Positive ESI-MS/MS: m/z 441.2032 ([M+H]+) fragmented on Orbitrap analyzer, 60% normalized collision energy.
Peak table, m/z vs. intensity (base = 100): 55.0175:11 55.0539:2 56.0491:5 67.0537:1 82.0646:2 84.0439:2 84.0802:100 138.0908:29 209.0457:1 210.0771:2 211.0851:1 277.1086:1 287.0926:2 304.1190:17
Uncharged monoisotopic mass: 440.1961. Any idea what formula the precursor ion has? C25H25N6O2+. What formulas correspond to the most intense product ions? 304.1190 C17H14N5O+, 138.0908 C8H12NO+, 84.0802 C5H10N+. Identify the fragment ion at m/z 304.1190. C17H14N5O+. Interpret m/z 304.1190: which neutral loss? C8H11NO. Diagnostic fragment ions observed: 84.0802 = tetrahydropyridinium (piperidine type). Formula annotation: C25H24N6O2. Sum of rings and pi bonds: 17. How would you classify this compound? Benzene and substituted derivatives / Diphenylethers. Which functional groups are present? amide; aniline nitrogen; benzene ring; piperidine; pyrazole; pyrimidine. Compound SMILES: C=CC(=O)N1CCCC(n2nc(-c3ccc(Oc4ccccc4)cc3)c3c(N)ncnc32)C1. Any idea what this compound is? Ibrutinib.
